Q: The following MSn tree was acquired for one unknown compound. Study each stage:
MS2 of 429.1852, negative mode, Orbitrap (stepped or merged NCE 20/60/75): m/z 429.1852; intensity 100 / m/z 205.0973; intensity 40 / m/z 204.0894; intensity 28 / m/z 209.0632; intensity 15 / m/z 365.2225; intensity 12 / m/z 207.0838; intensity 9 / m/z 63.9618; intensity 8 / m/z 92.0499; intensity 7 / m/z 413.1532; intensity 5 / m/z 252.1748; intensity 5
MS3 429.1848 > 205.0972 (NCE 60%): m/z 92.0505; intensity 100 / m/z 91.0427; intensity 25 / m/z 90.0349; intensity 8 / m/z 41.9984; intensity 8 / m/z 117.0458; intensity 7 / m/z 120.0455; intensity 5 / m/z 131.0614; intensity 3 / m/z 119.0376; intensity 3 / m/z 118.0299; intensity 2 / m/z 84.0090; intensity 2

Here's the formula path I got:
C23H29N2O4S- -(C12H16O2S)-> C11H13N2O2-
adduct	[M-H]-
formula	C23H30N2O4S
smiles	Cc1cc(C(C)(C)C)cc(S(=O)(=O)Nc2ccc(C(=O)N3CCOCC3)cc2)c1C
